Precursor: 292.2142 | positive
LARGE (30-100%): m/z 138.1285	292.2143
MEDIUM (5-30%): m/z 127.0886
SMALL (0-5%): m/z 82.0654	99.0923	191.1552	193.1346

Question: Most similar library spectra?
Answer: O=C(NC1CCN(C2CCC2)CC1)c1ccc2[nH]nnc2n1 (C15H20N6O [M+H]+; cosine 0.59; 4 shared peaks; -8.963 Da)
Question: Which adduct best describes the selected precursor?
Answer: [M+H]+
Question: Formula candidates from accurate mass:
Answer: C12H26FN5O2 (-0.4 ppm), C13H30N3O2P (-2.2 ppm), C14H30ClN3O (-2.8 ppm), C15H25N5O (+3.5 ppm), C14H29NO5 (+8.1 ppm); 7 CHNOPSFCl formulas within 10 ppm
Question: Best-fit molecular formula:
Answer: C15H25N5O
Question: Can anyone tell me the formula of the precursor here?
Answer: C15H26N5O+
Question: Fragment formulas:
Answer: 138.1285 C9H16N+; 127.0886 C6H11N2O+
Question: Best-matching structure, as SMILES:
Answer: C1CNC(C(=O)NCc2cnnn2CC)C2CCCCC12
Question: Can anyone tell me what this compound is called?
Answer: N-[(1-ethyl-1H-1,2,3-triazol-5-yl)methyl]-decahydroisoquinoline-1-carboxamide
Question: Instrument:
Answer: Bruker timsTOF Pro 2
Question: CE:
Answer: 20 eV
Question: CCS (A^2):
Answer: 176.1
